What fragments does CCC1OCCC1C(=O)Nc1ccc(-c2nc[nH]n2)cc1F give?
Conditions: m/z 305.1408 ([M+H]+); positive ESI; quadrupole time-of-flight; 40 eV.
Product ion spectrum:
| mass | height | label |
| ---: | ---: | ---: |
| 69.0340 | 37 | C4H5O+ |
| 81.0699 | 40 | C6H9+ |
| 137.0514 | 34 |  |
| 150.0469 | 25 |  |
| 152.0623 | 119 |  |
| 163.0305 | 65 |  |
| 177.0577 | 210 | C8H6FN4+ |
| 178.0412 | 60 |  |
| 179.0735 | 836 | C8H8FN4+ |
| 180.0670 | 182 |  |
| 205.0528 | 1000 | C9H6FN4O+ |
| 219.1044 | 48 | C11H12FN4+ |
| 287.1299 | 35 | C15H16FN4O+ |
Ion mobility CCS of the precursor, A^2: 178.5
